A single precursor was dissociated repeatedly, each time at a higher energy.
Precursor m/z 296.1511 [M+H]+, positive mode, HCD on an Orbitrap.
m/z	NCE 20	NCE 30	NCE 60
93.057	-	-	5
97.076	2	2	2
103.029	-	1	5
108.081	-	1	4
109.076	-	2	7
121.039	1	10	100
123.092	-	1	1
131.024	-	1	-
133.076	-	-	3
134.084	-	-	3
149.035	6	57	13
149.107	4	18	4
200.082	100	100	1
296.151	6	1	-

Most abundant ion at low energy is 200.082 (C11H10N3O+); at high energy it is 121.039 (C6H5N2O+).
{"formula": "C16H17N5O", "smiles": "Cc1n[nH]c(C)c1C1CCCN1C(=O)c1ccc(C#N)cn1"}
